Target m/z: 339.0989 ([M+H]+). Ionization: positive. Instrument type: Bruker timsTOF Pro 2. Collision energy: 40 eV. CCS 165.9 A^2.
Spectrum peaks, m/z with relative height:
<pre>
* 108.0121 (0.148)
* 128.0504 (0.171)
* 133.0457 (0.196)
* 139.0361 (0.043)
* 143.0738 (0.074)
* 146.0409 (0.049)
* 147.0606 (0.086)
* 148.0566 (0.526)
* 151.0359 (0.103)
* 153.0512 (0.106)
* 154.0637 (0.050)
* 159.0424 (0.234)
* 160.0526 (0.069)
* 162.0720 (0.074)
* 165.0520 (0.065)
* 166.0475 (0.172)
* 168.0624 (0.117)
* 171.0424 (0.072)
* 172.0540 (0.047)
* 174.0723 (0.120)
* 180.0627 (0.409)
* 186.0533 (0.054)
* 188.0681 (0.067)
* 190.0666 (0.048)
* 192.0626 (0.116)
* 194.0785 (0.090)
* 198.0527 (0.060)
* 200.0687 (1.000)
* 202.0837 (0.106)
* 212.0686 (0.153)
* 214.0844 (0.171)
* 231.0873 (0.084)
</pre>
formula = C13H17F3N2O3S
smiles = CN(C)S(=O)(=O)N1CCOC(c2ccccc2C(F)(F)F)C1
name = N,N-dimethyl-2-[2-(trifluoromethyl)phenyl]morpholine-4-sulfonamide
